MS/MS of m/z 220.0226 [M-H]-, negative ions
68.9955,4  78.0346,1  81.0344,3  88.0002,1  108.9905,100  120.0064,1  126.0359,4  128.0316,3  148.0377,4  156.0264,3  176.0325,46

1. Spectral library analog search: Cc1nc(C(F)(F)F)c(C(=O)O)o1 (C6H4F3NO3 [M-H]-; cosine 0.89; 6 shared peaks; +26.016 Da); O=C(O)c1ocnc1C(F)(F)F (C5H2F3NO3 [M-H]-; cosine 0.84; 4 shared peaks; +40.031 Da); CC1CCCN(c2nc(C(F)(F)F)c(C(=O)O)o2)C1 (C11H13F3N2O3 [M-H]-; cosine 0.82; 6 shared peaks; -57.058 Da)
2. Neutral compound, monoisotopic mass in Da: 221.0300
3. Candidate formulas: C14H7NS (-0.2 ppm), C5H11Cl2F2N3 (+0.3 ppm), C8H6F3NO3 (-0.5 ppm), C6H11N3O2S2 (+2.8 ppm), C11H5F2NO2 (+4.7 ppm)
4. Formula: C8H6F3NO3
5. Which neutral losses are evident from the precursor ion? CO2 (carbon dioxide) to 176.0325
6. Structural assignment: O=C(O)c1oc(C2CC2)nc1C(F)(F)F
7. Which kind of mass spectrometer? Orbitrap ID-X, MSn scans merged into one pseudo-MS2
8. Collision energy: stepped or merged NCE 15/20/40/60
